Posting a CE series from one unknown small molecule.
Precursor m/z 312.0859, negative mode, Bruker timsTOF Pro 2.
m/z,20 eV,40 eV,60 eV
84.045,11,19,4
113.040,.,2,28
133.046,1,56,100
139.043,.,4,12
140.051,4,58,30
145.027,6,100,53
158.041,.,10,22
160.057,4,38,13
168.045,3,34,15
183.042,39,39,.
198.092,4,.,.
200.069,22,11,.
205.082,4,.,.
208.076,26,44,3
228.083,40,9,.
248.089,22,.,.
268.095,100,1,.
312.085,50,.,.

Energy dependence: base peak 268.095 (C14H13F3NO-) at low CE -> 133.046 (C9H6F-) at high CE.
Which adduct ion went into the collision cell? [M-H]-. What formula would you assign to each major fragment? 268.095 C14H13F3NO-; 248.089 C14H12F2NO-; 228.083 C14H11FNO-; 208.076 C14H10NO-; 200.069 C10H9F3N-; 183.042 C10H6F3-; 168.045 C11H6NO-; 160.057 C10H7FN-. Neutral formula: C15H14F3NO3. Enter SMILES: C1CC1(C(=O)O)C(=O)NC1CC1c1ccccc1C(F)(F)F.
